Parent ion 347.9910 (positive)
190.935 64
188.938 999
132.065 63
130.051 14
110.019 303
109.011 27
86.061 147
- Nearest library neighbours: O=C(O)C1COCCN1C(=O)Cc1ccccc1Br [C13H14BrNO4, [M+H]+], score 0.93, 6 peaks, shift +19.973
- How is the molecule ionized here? [M+H]+
- Which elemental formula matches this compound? C12H14BrNO4S
- Label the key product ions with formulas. 188.938 C6H6BrS+, 132.065 C5H10NO3+, 110.019 C6H6S+, 86.061 C4H8NO+
- Please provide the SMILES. CC(C(=O)N1CCOC(C(=O)O)C1)c1ccc(Br)s1
- MS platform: Bruker timsTOF Pro 2
- Which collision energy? 40 eV
- CCS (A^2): 166.5
